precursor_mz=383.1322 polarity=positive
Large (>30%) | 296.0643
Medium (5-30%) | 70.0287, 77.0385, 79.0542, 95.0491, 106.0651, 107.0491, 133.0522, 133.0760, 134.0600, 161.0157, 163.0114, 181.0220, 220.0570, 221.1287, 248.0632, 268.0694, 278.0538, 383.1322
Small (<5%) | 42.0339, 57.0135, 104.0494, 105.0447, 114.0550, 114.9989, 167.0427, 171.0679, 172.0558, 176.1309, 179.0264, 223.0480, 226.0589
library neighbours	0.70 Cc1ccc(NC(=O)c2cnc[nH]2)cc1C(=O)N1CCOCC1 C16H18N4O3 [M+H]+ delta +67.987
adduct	[M+H]+
candidate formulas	C17H17F3N4O3 (-0.9 ppm), C9H19ClF4N8O2 (-1.7 ppm), C13H27N4O3PS2 (-3.4 ppm); 71 CHNOPSFCl formulas within 5 ppm
formula	C17H17F3N4O3
smiles	Cc1c(NC(=O)c2cc(C(F)(F)F)[nH]n2)cccc1C(=O)N1CCOCC1
instrument	Orbitrap ID-X, MSn scans merged into one pseudo-MS2
collision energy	stepped or merged NCE 20/30/40/60
